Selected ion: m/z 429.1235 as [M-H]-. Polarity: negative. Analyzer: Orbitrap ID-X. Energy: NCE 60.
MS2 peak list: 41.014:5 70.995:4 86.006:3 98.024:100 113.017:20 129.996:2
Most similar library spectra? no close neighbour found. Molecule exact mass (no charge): 430.1311. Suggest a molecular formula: C20H22N4O5S. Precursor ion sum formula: C20H21N4O5S-. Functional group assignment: carboxylic acid; amide; methoxy; benzene ring; indole; thiazole. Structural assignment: COc1ccc2[nH]cc(CCNC(=O)c3sc(NC(=O)CCC(=O)O)nc3C)c2c1. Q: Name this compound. EiM08-26631.
